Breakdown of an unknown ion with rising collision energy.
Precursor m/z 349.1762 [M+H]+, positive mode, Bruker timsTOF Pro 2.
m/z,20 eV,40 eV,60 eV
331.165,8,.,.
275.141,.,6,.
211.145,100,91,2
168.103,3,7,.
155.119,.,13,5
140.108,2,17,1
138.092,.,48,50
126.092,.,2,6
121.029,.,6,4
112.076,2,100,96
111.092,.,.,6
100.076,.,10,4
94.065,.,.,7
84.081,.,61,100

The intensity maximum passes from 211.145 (C11H19N2O2+) at low energy to 84.081 (C5H10N+) at high energy.
1. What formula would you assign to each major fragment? 211.145 C11H19N2O2+; 155.119 C8H15N2O+; 140.108 C8H14NO+; 138.092 C8H12NO+; 112.076 C6H10NO+; 84.081 C5H10N+
2. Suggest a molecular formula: C18H24N2O5
3. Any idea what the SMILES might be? CCC(=O)N1CCCC(C(=O)NCCOc2ccc(C(=O)O)cc2)C1
